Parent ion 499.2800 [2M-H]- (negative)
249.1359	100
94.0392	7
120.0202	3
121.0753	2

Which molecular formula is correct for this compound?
C12H18N4O2
Formula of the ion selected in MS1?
C24H35N8O4-
Write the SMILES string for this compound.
CC1N(C(=O)Nc2ccnnc2)CCOC1(C)C
Which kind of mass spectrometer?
Bruker timsTOF Pro 2
Which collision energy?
stepped 20/40/60 eV
CCS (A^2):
218.5
